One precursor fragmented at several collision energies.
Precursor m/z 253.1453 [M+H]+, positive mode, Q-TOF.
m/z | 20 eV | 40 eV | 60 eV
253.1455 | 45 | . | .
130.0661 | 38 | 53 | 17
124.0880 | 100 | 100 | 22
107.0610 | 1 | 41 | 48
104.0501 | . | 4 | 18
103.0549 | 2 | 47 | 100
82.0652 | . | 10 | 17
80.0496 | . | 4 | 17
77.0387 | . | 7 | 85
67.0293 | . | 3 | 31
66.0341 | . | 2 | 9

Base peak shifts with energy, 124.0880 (C6H10N3+) first, then 103.0549 (C8H7+) at the top of the ramp.
fragments: 130.0661 C9H8N+; 124.0880 C6H10N3+; 107.0610 C6H7N2+; 104.0501 C7H6N+; 103.0549 C8H7+; 77.0387 C6H5+
formula: C15H16N4
smiles: Cc1cc(C)nc(NC(C)c2ccc(C#N)cc2)n1
